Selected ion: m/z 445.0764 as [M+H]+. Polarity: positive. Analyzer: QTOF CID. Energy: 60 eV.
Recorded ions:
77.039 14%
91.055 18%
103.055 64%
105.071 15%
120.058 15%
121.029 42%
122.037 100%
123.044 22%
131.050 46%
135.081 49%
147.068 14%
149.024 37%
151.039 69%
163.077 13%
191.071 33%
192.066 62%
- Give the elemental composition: C21H21BrN2O4
- Please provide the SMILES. C=CCOc1ccc(C(=O)N2CCNC(=O)C2c2ccc(Br)cc2)cc1OC
